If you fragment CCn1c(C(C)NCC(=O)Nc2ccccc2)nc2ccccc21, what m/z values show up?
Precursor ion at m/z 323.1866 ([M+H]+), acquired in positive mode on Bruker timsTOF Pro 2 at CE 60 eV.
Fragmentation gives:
145.077 100 <C9H9N2+>; 119.061 67 <C7H7N2+>; 92.050 45 <C6H6N+>; 147.092 24 <C9H11N2+>; 132.069 18 <C8H8N2+>; 173.108 17 <C11H13N2+>; 158.084 16 <C10H10N2+>; 157.077 12 <C10H9N2+>; 144.068 6 <C9H8N2+>; 131.061 5 <C8H7N2+>; 120.081 4; 143.060 4 <C9H7N2+>; 65.039 4; 118.052 3 <C7H6N2+>; 118.065 2 <C8H8N+>
CCS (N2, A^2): 180.4
